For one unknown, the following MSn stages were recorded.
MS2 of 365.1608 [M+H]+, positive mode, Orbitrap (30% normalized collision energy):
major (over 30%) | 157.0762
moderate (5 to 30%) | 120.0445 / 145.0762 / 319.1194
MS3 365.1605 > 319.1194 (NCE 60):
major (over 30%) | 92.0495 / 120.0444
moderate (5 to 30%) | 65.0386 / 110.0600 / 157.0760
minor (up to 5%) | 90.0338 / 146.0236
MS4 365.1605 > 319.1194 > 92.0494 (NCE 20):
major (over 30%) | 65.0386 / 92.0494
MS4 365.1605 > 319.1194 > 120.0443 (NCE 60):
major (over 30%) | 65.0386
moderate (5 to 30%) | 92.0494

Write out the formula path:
C20H21N4O3+ -(C2H6O)-> C18H15N4O2+ -(C12H9N3O2)-> C6H6N+
C20H21N4O3+ -(C2H6O)-> C18H15N4O2+ -(C11H9N3O)-> C7H6NO+
- Proposed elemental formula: C20H20N4O3
- Annotated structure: CCOC(=O)c1ccc(NC(=O)NCc2ccc(-n3cccn3)cc2)cc1
